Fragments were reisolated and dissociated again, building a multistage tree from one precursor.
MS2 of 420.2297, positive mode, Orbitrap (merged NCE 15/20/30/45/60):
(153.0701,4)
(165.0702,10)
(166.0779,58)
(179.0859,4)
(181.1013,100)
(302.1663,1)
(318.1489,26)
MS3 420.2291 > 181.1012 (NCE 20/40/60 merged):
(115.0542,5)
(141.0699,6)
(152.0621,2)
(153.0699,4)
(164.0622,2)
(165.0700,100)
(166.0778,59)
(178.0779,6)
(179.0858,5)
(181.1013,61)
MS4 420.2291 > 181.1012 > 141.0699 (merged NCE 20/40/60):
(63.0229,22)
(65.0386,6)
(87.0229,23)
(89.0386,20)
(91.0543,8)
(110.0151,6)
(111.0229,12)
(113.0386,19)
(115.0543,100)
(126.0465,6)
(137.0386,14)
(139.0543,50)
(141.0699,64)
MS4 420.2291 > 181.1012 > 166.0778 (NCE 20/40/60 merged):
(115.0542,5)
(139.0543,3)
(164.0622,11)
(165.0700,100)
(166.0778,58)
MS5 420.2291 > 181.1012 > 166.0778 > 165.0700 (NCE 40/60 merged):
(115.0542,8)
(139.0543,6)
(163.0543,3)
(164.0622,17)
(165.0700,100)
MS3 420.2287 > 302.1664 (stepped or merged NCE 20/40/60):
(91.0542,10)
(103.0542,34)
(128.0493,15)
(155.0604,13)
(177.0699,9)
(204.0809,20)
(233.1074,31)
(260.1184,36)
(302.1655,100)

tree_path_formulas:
C25H30N3O3+ -(C11H17N3O3)-> C14H13+ -(C3H4)-> C11H9+
C25H30N3O3+ -(C11H17N3O3)-> C14H13+ -(CH3)-> C13H10+ -(H)-> C13H9+
adduct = [M+H]+
formula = C25H29N3O3
smiles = COc1nc(OCc2cccc(-c3ccccc3)c2C)ccc1CNCCNC(C)=O
